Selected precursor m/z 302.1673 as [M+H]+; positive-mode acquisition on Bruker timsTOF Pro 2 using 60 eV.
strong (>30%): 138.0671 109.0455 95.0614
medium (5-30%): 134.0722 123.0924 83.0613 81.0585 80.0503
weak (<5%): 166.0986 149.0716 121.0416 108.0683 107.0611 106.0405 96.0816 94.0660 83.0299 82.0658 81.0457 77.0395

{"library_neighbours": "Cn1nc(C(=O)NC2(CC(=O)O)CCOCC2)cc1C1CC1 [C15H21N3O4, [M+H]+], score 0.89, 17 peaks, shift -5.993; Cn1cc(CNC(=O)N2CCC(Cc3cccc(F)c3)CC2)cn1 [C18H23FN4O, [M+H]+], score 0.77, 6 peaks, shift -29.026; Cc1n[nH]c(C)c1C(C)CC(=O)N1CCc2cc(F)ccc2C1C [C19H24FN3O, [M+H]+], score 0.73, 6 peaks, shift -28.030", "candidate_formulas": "C9H22ClF2N7 (+2.3 ppm), C17H20FN3O (+3.3 ppm), C7H18F3N9O (+4.6 ppm), C12H23N5O2S (+9.2 ppm); 20 CHNOPSFCl formulas within 10 ppm", "formula": "C17H20FN3O", "precursor_ion": "C17H21FN3O+", "fragments": "166.0986 C8H12N3O+, 149.0716 C8H9N2O+, 138.0671 C6H8N3O+, 109.0455 C7H6F+, 83.0613 C4H7N2+", "groups": "amide, benzene ring, pyrazole, aryl fluoride", "smiles": "Cn1nc(C(=O)NC(C)(C)c2ccccc2F)cc1C1CC1", "name": "5-cyclopropyl-N-[2-(2-fluorophenyl)propan-2-yl]-1-methyl-1H-pyrazole-3-carboxamide"}
